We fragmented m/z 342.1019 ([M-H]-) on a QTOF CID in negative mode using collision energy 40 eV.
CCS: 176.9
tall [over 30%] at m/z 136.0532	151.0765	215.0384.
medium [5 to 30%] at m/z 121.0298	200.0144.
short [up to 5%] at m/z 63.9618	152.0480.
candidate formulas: C15H21NO6S (+0.6 ppm), C12H18F4N3O2P (+5.5 ppm), C10H15FN9O2P (+6.2 ppm), C11H21NO11 (-6.7 ppm), C14H24Cl2FNO3 (-7.4 ppm); 66 CHNOPSFCl formulas within 10 ppm
formula: C15H21NO6S
groups: carboxylic acid; methoxy; sulfonamide; benzene ring; piperidine
smiles: COc1cc(C)c(S(=O)(=O)N2CCCCC2C(=O)O)cc1OC
